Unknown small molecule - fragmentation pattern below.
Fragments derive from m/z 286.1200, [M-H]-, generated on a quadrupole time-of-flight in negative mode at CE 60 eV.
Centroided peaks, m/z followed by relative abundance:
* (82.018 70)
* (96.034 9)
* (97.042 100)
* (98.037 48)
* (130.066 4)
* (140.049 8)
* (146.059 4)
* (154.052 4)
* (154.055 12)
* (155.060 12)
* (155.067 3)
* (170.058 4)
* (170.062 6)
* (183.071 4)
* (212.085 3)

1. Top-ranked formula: C15H17N3O3
2. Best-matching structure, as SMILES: Cc1cc(NC(=O)CNc2cccc3c2CC(O)C3)no1
